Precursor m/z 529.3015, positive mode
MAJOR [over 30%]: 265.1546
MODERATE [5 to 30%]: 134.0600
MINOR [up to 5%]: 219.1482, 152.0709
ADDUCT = [2M+H]+
FORMULA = C14H20N2O3
PRECURSOR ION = C28H41N4O6+
FRAGMENTS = 265.1546 C14H21N2O3+; 219.1482 C13H19N2O+; 134.0600 C8H8NO+
RDBE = 6
GROUPS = carboxylic acid, amide, pyridine
SMILES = CCC(C)C(NC(=O)C(C)c1cccnc1)C(=O)O
INSTRUMENT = Bruker timsTOF Pro 2
COLLISION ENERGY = 40 eV
CCS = 227.2
